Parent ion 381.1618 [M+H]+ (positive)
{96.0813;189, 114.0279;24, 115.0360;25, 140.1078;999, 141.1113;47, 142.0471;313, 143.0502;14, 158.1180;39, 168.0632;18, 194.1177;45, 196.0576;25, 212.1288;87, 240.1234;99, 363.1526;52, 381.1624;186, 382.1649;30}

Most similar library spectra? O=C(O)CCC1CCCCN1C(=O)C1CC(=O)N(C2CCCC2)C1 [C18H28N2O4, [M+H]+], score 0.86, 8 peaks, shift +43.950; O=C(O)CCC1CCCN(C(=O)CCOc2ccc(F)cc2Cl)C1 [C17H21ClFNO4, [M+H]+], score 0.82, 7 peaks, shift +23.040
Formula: C19H22F2N2O4
Formula, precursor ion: C19H23F2N2O4+
Fragment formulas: 142.0471 C7H6F2N+, 140.1078 C8H14NO+, 96.0813 C6H10N+
Elucidated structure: C1(CCC(=O)O)CCCN(C(=O)C2CC(=O)N(c3cc(F)cc(F)c3)C2)C1
Instrument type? Bruker timsTOF Pro 2
Which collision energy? 20/40/60 eV combined
Collision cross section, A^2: 186.2
